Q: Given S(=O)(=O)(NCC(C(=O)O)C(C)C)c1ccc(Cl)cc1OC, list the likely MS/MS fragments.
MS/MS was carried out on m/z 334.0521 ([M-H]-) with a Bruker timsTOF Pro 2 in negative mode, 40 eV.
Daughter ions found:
77.965 (10, NO2S-), 126.011 (2), 140.998 (36), 187.958 (22, C6H3ClNO2S-), 189.974 (4, C6H5ClNO2S-), 219.984 (100, C7H7ClNO3S-)
